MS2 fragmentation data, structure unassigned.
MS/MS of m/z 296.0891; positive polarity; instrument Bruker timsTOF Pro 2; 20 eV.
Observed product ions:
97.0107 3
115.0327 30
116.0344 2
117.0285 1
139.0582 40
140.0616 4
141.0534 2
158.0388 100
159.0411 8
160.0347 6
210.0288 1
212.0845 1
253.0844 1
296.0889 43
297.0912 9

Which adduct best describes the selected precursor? [M+H]+
Exact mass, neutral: 295.0813
PRECURSOR_FORMULA: C13H18N3OS2+
Fragment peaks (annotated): 158.0388 C5H8N3OS+; 139.0582 C8H11S+; 115.0327 C4H7N2S+
m/z 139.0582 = C8H11S+
Which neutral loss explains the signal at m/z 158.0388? C8H10S
Anyone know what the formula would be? C13H17N3OS2
Equivalents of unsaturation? 7
Functional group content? amide; thiophene
Annotation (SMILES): CCc1nnsc1C(=O)NC(c1cccs1)C(C)C
